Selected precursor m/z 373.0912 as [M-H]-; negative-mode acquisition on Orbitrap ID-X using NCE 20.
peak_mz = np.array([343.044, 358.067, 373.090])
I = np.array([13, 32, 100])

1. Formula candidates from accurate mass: C12H15FN6O7 (-0.4 ppm), C17H24Cl2N2OS (-0.4 ppm), C9H19ClF4N4O5 (+1.2 ppm), C10H21Cl2FN8S (+3.7 ppm), C19H18O8 (-4.5 ppm); 77 CHNOPSFCl formulas within 5 ppm
2. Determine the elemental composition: C19H18O8
3. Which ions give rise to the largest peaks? 358.067 C18H14O8-; 343.044 C17H11O8-
4. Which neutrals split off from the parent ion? CH3 (a methyl radical) to 358.067
5. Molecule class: Phenylpropanoids and polyketides > Flavonoids > O-methylated flavonoids
6. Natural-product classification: Shikimates and Phenylpropanoids / Flavonoids
7. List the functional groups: phenol, methoxy, benzene ring
8. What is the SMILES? c1(-c2c(O)cccc2OC)cc(=O)c2c(O)c(OC)c(OC)c(OC)c2o1
9. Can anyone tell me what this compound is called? Skullcapflavone II
10. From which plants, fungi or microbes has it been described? Scutellaria baicalensis, Scutellaria guatemalensis, Scutellaria alpina
